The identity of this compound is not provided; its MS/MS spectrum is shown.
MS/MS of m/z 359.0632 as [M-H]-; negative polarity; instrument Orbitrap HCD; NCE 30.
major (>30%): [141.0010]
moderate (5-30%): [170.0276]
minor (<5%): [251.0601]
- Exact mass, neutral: 360.0704
- Candidate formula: C13H14F2N4O4S
- how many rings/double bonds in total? 8
- Substructures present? carboxylic acid, sulfonamide, benzene ring
- Translate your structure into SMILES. CN(Cc1ncnn1CC(F)F)S(=O)(=O)c1ccc(C(=O)O)cc1
